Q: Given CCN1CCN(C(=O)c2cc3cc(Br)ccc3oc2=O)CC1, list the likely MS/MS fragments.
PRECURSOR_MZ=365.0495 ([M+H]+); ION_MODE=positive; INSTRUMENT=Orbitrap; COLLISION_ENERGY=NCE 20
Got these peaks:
m/z 113.1073,2.5|268.9448,2.7|293.9766,2.9|322.0078,10.2|365.0496,100.0.
